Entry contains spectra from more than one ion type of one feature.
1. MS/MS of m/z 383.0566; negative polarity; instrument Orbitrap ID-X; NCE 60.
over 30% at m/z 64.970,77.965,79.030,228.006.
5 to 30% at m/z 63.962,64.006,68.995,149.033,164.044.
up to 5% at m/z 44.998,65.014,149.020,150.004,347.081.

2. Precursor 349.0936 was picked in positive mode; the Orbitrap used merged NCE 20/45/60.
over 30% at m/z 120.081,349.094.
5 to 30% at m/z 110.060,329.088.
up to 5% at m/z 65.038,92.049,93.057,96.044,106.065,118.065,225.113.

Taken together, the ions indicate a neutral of 348.0872 from 383.0566 as [M+Cl]-; 348.0863 from 349.0936 as [M+H]+.
FORMULA: C13H15F3N4O2S
FRAGMENTS: from the [M+H]+ precursor, 329.088 C13H15F2N4O2S+, 120.081 C8H10N+, 92.049 C6H6N+
SMILES: Cn1nc(C(F)(F)F)cc1S(=O)(=O)NCCCc1ccccn1
